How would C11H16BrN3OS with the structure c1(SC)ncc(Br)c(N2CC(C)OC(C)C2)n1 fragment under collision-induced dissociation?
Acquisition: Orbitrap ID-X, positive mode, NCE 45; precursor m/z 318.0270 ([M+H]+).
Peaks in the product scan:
High	232.9739 / 259.9848 [C8H11BrN3S+] / 318.0266 [C11H17BrN3OS+]
Mid	79.0538 [C6H7+] / 81.0695 [C6H9+] / 180.0586 [C8H10N3S+] / 202.9269 [C5H4BrN2S+] / 211.9814 [C7H7BrN3+] / 217.9380 [C5H5BrN3S+] / 219.9536 [C5H7BrN3S+] / 231.9536 [C6H7BrN3S+] / 300.0162 [C11H15BrN3S+]
